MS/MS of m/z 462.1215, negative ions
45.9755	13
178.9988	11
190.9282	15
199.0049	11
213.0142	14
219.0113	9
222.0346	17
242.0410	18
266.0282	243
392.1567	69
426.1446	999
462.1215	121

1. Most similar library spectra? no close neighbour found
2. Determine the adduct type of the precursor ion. [M+Cl]-
3. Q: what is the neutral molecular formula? C18H23F6N3S
4. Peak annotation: 426.1446 C18H22F6N3S-
5. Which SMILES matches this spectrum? CN(C)C1CCCCC1NC(=S)NCc1cc(C(F)(F)F)cc(C(F)(F)F)c1
6. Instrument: Orbitrap ID-X, MSn scans merged into one pseudo-MS2
7. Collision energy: NCE 20/30/40/60 merged
